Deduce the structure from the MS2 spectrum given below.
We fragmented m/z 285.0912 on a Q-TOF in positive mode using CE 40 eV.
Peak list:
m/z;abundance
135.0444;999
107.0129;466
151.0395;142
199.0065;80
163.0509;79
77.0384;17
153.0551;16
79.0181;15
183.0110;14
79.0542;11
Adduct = [M+H]+
Formula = C12H16N2O4S
Groups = primary amine, sulfonamide, benzene ring, pyrrolidine
Smiles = NC1CCN(S(=O)(=O)c2ccc3c(c2)OCCO3)C1
